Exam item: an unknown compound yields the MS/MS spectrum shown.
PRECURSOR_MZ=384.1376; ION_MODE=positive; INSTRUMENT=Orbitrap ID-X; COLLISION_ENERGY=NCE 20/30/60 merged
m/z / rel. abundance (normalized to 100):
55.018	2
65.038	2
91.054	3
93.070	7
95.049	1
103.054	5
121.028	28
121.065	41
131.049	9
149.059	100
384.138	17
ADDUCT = [M+H]+
FORMULA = C20H21N3O3S
SMILES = CCOc1ccccc1C(=O)N1CCC(c2nnc(-c3ccsc3)o2)CC1
